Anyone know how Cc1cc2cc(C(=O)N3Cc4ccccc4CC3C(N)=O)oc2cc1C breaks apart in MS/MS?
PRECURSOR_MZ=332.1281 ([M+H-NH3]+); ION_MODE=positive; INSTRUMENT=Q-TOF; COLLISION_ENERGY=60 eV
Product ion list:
strong (>30%): 115.0550 [C9H7+] 117.0705 [C9H9+] 173.0606 [C11H9O2+]
medium (5-30%): 91.0544 [C7H7+]
weak (<5%): 102.0451 [C8H6+]
CCS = 186.5
